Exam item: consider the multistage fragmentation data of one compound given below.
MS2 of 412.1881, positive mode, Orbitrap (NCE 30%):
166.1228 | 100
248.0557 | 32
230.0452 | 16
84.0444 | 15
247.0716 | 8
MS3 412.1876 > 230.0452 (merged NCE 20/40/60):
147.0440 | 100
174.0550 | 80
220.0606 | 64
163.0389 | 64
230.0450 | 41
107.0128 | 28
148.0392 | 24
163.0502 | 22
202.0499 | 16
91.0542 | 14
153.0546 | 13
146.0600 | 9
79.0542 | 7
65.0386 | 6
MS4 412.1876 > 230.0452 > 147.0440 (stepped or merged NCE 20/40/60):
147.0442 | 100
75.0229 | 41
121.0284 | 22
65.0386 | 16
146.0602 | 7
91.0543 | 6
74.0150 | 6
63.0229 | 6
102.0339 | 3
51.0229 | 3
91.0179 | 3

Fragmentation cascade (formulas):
C22H26N3O5+ -(C10H18N2O)-> C12H8NO4+
ADDUCT: [M+H]+
FORMULA: C22H25N3O5
SMILES: O=C(NC1CC(=O)N(C2CCCCC2)C1)c1ncoc1-c1ccc2c(c1)OCCO2
